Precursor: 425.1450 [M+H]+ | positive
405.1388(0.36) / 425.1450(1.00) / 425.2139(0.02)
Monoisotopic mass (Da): 424.1372
Formula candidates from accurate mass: C30H17FN2 (+0.3 ppm), C16H21ClN8O4 (+0.7 ppm), C20H15F3N8 (+1.3 ppm), C15H25ClN4O8 (+3.8 ppm), C10H21F4N8O4P (+4.2 ppm); 110 CHNOPSFCl formulas within 5 ppm
Neutral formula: C20H15F3N8
List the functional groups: benzene ring; pyrazole; aryl fluoride
What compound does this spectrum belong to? Bozitinib
Enter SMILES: Cn1cc2cc(C(F)(F)c3nnc4ccc(-c5cnn(C6CC6)c5)nn34)c(F)cc2n1
MS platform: Orbitrap ID-X
Which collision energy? NCE 15
